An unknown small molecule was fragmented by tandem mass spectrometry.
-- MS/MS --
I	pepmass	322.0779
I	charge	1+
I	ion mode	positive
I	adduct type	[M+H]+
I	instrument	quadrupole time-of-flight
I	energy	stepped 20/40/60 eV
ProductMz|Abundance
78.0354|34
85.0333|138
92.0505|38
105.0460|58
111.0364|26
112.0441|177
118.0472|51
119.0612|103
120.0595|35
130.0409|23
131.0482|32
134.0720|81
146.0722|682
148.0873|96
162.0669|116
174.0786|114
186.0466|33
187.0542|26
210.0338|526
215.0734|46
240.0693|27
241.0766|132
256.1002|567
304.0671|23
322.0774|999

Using [M+H]+, the arithmetic 322.0779 - 1.0073 gives 321.0706 Da for M.
Within 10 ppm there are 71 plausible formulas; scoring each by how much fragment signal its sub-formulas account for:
C10H13F2N5O3S -0.3 ppm, 99%
C12H17ClFN3O2S -2.4 ppm, 98%
C13H12FN5O2S +3.3 ppm, 100%
C7H14F3N5O4S -3.8 ppm, 98%
C12H14ClF2N3O3 +4.5 ppm, 99%
C13H12FN5O2S was retained as the molecular formula: +3.3 ppm, RDBE 10, best fragment agreement.
Main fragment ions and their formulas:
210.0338 C8H8N3O2S+, loss of C5H5FN2
148.0873 C8H10N3+, loss of C5H3FN2O2S
Cleaved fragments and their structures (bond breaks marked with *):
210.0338 *S(=O)(=O)c1cnc2c(c1)c(C)nn2C
148.0873 *c1cnc2c(c1)c(C)nn2C
Answer: C13H12FN5O2S, Cc1nn(C)c2ncc(S(=O)(=O)Nc3ccc(F)cn3)cc12
